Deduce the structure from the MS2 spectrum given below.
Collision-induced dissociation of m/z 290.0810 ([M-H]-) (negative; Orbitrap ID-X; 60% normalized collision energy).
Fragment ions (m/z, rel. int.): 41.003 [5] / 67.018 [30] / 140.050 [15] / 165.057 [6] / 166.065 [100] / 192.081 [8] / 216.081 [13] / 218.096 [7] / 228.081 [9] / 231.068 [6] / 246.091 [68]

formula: C18H13NO3
smiles: O=C(O)c1c2c(nc3ccccc13)C(=Cc1ccco1)CC2
